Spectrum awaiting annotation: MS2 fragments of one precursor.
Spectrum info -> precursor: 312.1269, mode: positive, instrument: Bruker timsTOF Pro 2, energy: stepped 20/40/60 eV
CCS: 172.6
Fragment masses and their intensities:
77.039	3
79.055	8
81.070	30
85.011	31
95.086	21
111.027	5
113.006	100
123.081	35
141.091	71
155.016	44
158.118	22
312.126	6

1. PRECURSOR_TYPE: [M+H]+
2. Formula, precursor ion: C15H22NO4S+
3. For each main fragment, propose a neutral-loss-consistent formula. 155.016 C7H7O2S+; 141.091 C8H13O2+; 123.081 C8H11O+
4. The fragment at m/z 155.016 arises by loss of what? C8H15NO2
5. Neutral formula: C15H21NO4S
6. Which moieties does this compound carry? carboxylic acid; amide; thiophene
7. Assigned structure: CC1CCC(CCC(=O)NC(CC(=O)O)c2cccs2)O1
